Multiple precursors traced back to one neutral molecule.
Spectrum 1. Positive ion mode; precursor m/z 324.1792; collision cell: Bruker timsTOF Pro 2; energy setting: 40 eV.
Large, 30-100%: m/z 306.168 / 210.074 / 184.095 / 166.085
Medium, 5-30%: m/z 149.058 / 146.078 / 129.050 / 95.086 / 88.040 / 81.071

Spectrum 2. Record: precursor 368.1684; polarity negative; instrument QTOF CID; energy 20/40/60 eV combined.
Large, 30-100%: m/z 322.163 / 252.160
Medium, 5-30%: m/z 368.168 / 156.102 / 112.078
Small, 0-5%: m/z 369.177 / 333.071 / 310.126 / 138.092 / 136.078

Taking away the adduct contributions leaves 323.1719 from 324.1792 as [M+H]+; 323.1702 from 368.1684 as [M+HCOO]-.
FORMULA: C15H24F3NO3
FRAGMENTS: from the [M+H]+ precursor, 306.168 C15H23F3NO2+; 210.074 C8H11F3NO2+; 184.095 C7H13F3NO+; 166.085 C7H11F3N+; 146.078 C7H10F2N+
SMILES: O=C(CC1CCCCC1O)N1CCCC(O)(C(F)(F)F)CC1
